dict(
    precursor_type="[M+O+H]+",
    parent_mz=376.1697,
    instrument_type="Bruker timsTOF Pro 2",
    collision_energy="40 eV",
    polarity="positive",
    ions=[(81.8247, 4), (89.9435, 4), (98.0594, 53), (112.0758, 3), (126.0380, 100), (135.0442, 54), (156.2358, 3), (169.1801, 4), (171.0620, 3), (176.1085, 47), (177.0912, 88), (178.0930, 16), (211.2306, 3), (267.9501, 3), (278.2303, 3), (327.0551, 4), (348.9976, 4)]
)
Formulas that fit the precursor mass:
C19H25N3O2S (+2.1 ppm), C16H23F6NO (-2.4 ppm), C14H31FNO4PS (-5.7 ppm), C17H24F3N3S (+8.9 ppm); 64 CHNOPSFCl formulas within 10 ppm
Empirical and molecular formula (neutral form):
C19H25N3O2S
Molecular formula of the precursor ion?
C19H26N3O3S+
Enter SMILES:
COc1ccc(C2CCCN2C(=O)CNC(C)(C)c2nccs2)cc1
